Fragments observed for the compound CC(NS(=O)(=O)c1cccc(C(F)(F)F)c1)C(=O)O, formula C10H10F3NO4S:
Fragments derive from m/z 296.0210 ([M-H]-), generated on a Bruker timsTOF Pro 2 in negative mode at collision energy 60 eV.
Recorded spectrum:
S over 30% | 145.0273 160.0378
M 5 to 30% | 120.0257 77.9660 161.0222 79.9805
W up to 5% | 100.0187 121.0087
Ion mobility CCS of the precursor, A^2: 156.2
